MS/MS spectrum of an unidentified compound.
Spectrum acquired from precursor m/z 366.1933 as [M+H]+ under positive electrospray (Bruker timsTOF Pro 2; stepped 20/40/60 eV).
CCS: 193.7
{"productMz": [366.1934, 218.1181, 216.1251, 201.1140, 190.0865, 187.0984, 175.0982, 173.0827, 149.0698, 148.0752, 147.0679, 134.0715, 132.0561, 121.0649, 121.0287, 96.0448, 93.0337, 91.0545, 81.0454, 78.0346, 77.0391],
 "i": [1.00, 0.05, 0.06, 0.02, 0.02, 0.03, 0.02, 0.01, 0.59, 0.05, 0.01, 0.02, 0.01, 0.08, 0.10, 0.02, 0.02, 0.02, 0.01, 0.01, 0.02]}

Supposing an [M+H]+ ion, M works out to 366.1933 - 1.0073 = 365.1860 Da.
Formula: C20H23N5O2, +2.3 ppm, RDBE 12 (one of 40 candidates at 10 ppm).
Fragment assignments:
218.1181 C13H16NO2+, loss of C7H8N4
216.1251 C11H14N5+, loss of C9H10O2
148.0752 C9H10NO+, loss of C11H14N4O
121.0649 C8H9O+, loss of C12H15N5O
121.0287 C7H5O2+, loss of C13H19N5
Rough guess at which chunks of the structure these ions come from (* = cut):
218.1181 *C1CCN(C(=O)c2cccc(OCC)c2)C1
216.1251 *N1CCC(Nc2ccc3nc(C)cn3n2)C1
121.0649 *c1cccc(OCC)c1
121.0287 *Oc1cccc(C(*)=O)c1
Answer: C20H23N5O2, CCOc1cccc(C(=O)N2CCC(Nc3ccc4nc(C)cn4n3)C2)c1
